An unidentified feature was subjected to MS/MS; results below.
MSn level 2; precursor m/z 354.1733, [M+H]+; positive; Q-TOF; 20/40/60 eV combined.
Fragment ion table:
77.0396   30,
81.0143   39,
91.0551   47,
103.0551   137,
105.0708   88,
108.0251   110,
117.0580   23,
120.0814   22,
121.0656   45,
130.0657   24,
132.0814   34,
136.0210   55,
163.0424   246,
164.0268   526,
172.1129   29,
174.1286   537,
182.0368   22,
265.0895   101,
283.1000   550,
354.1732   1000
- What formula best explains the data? C19H20FN5O
- SMILES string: O=C(NC(CN1CCCC1)c1ccccc1)c1cc(F)cc2[nH]nnc12
